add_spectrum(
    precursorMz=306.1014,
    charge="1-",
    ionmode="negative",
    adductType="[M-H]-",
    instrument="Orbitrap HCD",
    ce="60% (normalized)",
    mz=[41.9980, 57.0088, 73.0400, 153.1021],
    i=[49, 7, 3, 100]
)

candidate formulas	C15H18ClN3O2 (-0.3 ppm), C14H18N3O3P (+0.3 ppm), C12H22Cl2F3N (+1.7 ppm), C11H16F3N5S (+2.7 ppm); 19 CHNOPSFCl formulas within 5 ppm
formula	C15H18ClN3O2
fragments	57.0088 CHN2O-, 41.9980 CNO-
class	N-phenylureas
smiles	C1CCC2C(C1)C2C(=O)NNC(=O)Nc1ccc(Cl)cc1
